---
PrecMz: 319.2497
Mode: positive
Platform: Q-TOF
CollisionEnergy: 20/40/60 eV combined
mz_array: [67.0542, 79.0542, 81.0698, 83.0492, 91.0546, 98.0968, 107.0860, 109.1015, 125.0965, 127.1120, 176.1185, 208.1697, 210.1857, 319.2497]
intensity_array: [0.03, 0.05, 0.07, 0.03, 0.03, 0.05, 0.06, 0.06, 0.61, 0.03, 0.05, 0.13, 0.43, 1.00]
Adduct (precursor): [M+H]+
Monoisotopic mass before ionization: 318.2420
Elemental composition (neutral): C18H30N4O
What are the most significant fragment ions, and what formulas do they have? 210.1857 C13H24NO+; 208.1697 C13H22NO+; 125.0965 C8H13O+; 109.1015 C8H13+; 81.0698 C6H9+
Identify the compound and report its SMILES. CCC1CC(CN2CCC(N(C)c3cccnn3)CC2)CCO1
